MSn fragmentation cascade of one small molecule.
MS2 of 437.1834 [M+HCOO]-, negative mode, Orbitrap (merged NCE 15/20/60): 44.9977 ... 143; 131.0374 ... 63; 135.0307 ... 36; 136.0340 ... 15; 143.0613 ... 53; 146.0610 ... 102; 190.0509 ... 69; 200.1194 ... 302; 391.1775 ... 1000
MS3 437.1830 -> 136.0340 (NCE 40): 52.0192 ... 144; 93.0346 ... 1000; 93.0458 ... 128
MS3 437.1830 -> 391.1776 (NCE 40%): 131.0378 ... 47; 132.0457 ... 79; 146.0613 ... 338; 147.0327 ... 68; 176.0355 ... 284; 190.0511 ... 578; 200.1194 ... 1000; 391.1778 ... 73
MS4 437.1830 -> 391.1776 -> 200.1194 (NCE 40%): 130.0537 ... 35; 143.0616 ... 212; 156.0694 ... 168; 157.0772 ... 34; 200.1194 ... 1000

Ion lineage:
C23H25N4O5- -(CH2O2)-> C22H23N4O3- -(C10H9NO3)-> C12H14N3-
1. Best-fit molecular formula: C22H24N4O3
2. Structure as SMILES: C1CN(C(=O)CNC(=O)c2cccc(OC)c2)CCC1c1c[nH]c2ncccc12
